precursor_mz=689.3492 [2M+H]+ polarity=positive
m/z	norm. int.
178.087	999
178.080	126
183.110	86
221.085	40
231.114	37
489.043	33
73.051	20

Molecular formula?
C17H23F3N2O2
Candidate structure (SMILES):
COc1ccc(CNC2CCCC(C(F)(F)F)C2)cc1NC(C)=O
Can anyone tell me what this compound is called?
N-[2-methoxy-5-({[3-(trifluoromethyl)cyclohexyl]amino}methyl)phenyl]acetamide
Instrument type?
Bruker timsTOF Pro 2
Energy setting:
60 eV
CCS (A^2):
243.9
